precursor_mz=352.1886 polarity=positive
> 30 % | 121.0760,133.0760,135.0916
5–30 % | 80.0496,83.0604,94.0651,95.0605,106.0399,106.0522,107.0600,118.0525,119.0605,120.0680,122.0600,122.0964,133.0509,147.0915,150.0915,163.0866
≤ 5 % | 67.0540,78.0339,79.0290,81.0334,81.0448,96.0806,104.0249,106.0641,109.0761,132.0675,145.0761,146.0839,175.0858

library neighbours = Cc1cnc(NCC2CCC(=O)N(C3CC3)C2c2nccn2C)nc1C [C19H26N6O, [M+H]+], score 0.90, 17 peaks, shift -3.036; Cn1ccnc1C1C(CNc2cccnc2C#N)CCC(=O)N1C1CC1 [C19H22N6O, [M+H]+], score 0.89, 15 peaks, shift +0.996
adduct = [M+H]+
formula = C18H21N7O
smiles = Cn1ccnc1C1C(CNc2nccc(C#N)n2)CCC(=O)N1C1CC1
instrument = Bruker timsTOF Pro 2
collision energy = 60 eV
ccs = 177.1
